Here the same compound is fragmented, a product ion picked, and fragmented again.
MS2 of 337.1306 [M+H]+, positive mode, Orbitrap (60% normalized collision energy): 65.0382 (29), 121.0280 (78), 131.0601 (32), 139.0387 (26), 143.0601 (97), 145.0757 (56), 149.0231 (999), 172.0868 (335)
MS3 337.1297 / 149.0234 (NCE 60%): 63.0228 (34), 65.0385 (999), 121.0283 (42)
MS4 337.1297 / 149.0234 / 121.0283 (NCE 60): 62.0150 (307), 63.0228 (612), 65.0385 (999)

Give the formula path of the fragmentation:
C18H17N4O3+, minus C10H12N4 gives C8H5O3+, minus CO gives C7H5O2+
formula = C18H16N4O3
smiles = Cn1cc(-c2ccc(CNC(=O)c3ccc4c(c3)OCO4)cn2)cn1
